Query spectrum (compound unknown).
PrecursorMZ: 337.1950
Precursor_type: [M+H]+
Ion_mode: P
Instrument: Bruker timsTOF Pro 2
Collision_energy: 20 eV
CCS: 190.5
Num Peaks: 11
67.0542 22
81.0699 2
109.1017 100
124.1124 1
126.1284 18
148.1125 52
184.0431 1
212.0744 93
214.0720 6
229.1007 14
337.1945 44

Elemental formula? C18H28N2O2S
Deduced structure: CC(NC1CCC12CCCC2)c1ccc(S(=O)(=O)N(C)C)cc1
